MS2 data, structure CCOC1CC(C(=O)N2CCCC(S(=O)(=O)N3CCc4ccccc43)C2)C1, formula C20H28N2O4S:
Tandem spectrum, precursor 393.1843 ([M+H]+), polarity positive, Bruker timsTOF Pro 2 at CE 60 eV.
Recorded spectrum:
[82.066,10%] C5H8N+|[84.081,100%] C5H10N+|[99.044,11%] C5H7O2+|[110.061,13%] C6H8NO+|[118.066,62%] C8H8N+|[119.073,57%] C8H9N+|[120.081,38%] C8H10N+|[122.097,21%] C8H12N+|[128.050,12%]|[132.081,12%] C9H10N+|[136.113,12%] C9H14N+|[164.108,13%] C10H14NO+
Collision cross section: 189.3
